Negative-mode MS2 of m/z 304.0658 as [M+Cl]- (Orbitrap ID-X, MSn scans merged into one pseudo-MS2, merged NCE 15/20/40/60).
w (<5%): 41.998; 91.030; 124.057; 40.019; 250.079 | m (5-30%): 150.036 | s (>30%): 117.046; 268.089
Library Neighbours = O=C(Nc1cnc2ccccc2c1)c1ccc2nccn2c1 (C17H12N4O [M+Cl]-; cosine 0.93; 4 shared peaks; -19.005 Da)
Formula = C15H12FN3O
Neutral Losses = ClH (hydrogen chloride) to 268.089
Smiles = Cc1cc(F)ccc1NC(=O)c1ccc2nccn2c1
